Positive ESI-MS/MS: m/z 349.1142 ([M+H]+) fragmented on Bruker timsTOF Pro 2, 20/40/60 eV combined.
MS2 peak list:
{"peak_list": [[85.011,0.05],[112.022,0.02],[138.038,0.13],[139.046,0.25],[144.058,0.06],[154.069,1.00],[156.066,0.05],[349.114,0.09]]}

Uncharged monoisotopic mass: 348.1063. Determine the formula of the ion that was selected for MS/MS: C18H22ClN2OS+. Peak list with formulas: 154.069 C8H12NS+; 139.046 C7H9NS+; 138.038 C7H8NS+. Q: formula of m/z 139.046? C7H9NS+. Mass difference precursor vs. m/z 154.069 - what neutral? C10H10ClNO. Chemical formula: C18H21ClN2OS. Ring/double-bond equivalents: 9. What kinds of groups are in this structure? amide, benzene ring, thiazole, aryl chloride. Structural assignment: CC(C)c1nc(C(C)NC(=O)C2CC2c2cccc(Cl)c2)cs1.
